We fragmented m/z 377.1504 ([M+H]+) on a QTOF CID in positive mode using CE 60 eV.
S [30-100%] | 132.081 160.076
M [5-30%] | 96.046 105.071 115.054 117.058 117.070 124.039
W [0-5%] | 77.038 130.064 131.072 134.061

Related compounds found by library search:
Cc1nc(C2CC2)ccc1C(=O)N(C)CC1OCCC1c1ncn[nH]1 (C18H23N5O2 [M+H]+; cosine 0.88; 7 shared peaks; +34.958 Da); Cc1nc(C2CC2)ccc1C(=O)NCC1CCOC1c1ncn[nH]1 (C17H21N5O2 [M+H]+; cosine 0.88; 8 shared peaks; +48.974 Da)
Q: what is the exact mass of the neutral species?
376.1423
Molecular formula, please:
C22H20N2O4
Which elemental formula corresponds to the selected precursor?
C22H21N2O4+
Sum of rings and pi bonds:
14
Structure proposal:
CC(NC(=O)c1occc1COc1ccccc1)c1ccc2c(c1)CC(=O)N2
What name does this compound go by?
N-[1-(2-oxo-2,3-dihydro-1H-indol-5-yl)ethyl]-3-(phenoxymethyl)furan-2-carboxamide
